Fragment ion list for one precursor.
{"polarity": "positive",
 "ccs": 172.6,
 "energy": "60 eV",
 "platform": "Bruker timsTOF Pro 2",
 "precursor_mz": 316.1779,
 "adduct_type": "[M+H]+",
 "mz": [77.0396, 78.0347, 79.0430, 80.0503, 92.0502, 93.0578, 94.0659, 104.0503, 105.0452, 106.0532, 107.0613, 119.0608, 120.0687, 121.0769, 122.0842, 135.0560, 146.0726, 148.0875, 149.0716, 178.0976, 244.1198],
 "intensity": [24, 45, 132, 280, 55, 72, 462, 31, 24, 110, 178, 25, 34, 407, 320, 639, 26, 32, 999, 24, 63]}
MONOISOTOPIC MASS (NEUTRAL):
315.1695
Any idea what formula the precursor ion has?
C16H22N5O2+
Major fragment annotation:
149.0716 C8H9N2O+; 135.0560 C7H7N2O+; 121.0769 C7H9N2+
m/z 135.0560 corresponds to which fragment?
C7H7N2O+
The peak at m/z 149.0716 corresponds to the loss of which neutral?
C8H13N3O
Best-fit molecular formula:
C16H21N5O2
How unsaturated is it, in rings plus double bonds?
9
What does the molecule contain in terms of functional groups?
amide, pyridine, pyrazole
Give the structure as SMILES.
CN(C)c1ccc(C(=O)Nc2cnn(CC3CCCO3)c2)cn1
